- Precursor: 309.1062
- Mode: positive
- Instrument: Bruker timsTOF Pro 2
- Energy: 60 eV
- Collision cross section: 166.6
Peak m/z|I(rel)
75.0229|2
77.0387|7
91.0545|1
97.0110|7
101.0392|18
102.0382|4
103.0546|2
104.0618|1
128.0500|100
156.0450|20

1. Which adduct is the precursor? [M+H]+
2. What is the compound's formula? C18H16N2OS
3. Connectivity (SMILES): O=C(c1cccc2cccnc12)N1CCCC1c1cccs1
